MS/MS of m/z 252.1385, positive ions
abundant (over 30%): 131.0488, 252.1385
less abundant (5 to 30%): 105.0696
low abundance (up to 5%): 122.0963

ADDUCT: [M+H]+
NEUTRAL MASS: 251.1310
FORMULA: C17H17NO
CLASS: Cinnamic acid amides
GROUPS: amide, benzene ring
SMILES: O=C(C=Cc1ccccc1)NCCc1ccccc1
NAME: N-Phenethylcinnamamide
MAIN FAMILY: Asteraceae
INSTRUMENT: Orbitrap ID-X
COLLISION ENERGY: NCE 20%
